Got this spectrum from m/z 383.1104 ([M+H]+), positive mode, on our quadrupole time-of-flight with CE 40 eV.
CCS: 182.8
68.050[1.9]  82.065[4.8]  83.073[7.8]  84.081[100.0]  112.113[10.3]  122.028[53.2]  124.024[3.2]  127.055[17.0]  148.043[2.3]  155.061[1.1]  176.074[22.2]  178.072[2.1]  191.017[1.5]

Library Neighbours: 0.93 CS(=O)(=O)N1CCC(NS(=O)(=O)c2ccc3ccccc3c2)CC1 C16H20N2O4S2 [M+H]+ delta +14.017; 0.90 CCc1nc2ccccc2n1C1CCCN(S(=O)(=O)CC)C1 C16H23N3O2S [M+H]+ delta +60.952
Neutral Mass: 382.1021
Formula: C17H22N2O4S2
Diagnostic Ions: 84.081 = tetrahydropyridinium (piperidine type)
Smiles: O=S(=O)(NC1CCN(S(=O)(=O)CC)CC1)c1ccc2ccccc2c1
